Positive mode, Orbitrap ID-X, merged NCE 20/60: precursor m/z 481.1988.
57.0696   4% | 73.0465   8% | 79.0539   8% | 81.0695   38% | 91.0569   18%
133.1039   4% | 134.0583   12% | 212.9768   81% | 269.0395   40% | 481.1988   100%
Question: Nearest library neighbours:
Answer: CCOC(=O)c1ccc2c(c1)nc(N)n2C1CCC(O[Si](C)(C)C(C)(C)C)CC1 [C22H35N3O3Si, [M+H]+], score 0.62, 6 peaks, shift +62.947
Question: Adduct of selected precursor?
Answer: [M+H]+
Question: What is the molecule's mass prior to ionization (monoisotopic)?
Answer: 480.1920
Question: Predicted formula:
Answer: C22H37BrN4OSi
Question: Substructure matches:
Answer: pyrimidine; aryl bromide
Question: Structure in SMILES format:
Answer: CCCCNc1ncc2c(Br)cn(C3CCC(O[Si](C)(C)C(C)(C)C)CC3)c2n1
